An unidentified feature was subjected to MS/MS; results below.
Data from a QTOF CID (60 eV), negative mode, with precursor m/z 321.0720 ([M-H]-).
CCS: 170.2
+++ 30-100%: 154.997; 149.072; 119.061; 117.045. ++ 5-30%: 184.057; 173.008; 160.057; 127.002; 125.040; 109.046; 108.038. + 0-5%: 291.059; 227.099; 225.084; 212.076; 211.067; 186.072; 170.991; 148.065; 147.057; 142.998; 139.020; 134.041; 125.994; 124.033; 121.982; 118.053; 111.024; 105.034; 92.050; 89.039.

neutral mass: 322.0787
precursor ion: C15H14FN2O3S-
fragments: 154.997 C7H4FOS-, 149.072 C8H9N2O-, 127.002 C6H4FS-, 119.061 C7H7N2-, 117.045 C7H5N2-
formula: C15H15FN2O3S
rdbe: 9
groups: aniline nitrogen, sulfonamide, benzene ring, pyridine, aryl fluoride
smiles: Cc1ccc(F)cc1S(=O)(=O)Nc1cnc2c(c1)COCC2
